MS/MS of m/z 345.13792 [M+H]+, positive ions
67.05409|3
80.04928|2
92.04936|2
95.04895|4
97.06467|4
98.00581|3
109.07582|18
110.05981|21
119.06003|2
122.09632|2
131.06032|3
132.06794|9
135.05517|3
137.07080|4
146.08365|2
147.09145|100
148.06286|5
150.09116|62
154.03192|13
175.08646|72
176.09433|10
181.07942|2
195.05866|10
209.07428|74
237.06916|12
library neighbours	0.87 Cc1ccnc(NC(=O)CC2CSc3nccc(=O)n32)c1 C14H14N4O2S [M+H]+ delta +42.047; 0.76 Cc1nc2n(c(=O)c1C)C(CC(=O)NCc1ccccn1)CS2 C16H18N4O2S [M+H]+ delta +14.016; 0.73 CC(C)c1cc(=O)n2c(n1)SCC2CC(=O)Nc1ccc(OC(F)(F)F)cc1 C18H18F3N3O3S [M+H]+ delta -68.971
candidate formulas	C17H20N4O2S (-0.2 ppm), C13H25FO7S (+0.4 ppm), C17H26ClO3P (-0.5 ppm), C12H21ClN8S (+2.3 ppm), C16H24O6S (+3.7 ppm); 35 CHNOPSFCl formulas within 5 ppm
formula	C17H20N4O2S
smiles	Cc1cccnc1NC(=O)CC1CSc2nc(C(C)C)cc(=O)n21
instrument	Orbitrap ID-X
collision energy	60% (normalized)
